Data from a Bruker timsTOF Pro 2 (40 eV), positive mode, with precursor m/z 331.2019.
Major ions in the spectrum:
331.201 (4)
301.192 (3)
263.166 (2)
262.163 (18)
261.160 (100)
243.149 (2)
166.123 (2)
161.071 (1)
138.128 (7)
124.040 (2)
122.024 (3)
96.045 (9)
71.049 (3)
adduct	[M+H]+
precursor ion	C19H27N2O3+
formula	C19H26N2O3
rdbe	8
groups	amide; pyridine; piperidine
smiles	O=C(c1ccnc(OC2CCOC2)c1)N1CCC2(CCCC2)CC1
name	8-[2-(oxolan-3-yloxy)pyridine-4-carbonyl]-8-azaspiro[4.5]decane
